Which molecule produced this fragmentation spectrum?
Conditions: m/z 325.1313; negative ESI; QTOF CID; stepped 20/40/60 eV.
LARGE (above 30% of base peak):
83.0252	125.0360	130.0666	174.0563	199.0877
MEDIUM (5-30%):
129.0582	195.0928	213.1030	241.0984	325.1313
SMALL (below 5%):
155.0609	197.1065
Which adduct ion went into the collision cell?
[M-H]-
What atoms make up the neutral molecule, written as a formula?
C17H18N4O3
What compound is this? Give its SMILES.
O1CCN(C(=O)c2cc3ccc(C)cc3[nH]2)CC1c1nnc(C)o1
